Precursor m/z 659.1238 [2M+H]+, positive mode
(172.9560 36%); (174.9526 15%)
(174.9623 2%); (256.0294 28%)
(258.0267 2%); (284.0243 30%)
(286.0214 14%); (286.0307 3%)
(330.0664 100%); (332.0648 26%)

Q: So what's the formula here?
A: C15H17Cl2NO3
Q: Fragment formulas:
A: 330.0664 C15H18Cl2NO3+; 284.0243 C13H12Cl2NO2+; 256.0294 C12H12Cl2NO+; 172.9560 C7H3Cl2O+
Q: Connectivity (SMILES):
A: CCOC(=O)C1CCCN(C(=O)c2cc(Cl)cc(Cl)c2)C1
Q: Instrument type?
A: Bruker timsTOF Pro 2
Q: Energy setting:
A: stepped 20/40/60 eV
Q: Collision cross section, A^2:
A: 239.3
